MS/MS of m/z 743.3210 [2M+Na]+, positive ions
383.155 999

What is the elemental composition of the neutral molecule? C20H22F2N2O2. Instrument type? Bruker timsTOF Pro 2. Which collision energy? 60 eV. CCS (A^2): 263.6.
